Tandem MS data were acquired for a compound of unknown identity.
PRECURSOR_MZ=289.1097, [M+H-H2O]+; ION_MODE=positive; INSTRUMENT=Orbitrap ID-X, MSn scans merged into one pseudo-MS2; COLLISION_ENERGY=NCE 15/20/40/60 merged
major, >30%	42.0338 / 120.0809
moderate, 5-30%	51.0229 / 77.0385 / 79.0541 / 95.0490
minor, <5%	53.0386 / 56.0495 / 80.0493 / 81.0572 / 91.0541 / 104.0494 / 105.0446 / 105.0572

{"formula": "C16H19ClN2O2", "smiles": "Clc1ccccc1CC(=O)NCCC(O)c1cccn1C"}
